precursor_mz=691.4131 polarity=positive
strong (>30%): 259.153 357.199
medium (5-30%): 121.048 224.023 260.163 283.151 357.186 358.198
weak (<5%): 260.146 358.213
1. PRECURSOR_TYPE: [2M+Na]+
2. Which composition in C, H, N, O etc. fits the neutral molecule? C16H26N6O2
3. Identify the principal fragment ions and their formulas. 259.153 C12H20N4NaO+
4. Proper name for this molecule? 3-[(3-methyl-1,2,4-oxadiazol-5-yl)methyl]-1-[(5-methyl-4-propyl-4H-1,2,4-triazol-3-yl)methyl]piperidin-3-ol
5. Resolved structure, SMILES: Cc1nnc(CN2CCCC(O)(Cc3nc(C)no3)C2)n1CCC
6. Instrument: Bruker timsTOF Pro 2
7. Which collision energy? 60 eV
8. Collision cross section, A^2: 256.1
